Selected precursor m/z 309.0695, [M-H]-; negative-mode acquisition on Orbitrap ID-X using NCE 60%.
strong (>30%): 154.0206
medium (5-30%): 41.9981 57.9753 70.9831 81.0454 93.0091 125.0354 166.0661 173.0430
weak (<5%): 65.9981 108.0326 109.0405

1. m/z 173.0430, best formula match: C11H9S-
2. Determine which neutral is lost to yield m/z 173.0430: C6H4N2O2
3. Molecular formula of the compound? C17H14N2O2S
4. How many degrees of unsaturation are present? 12
5. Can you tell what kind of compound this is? Naphthalenes
6. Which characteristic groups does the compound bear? ketone; thioether; benzene ring; pyrimidine
7. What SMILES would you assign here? Cc1cc(=O)nc(SCC(=O)c2cccc3ccccc23)[nH]1
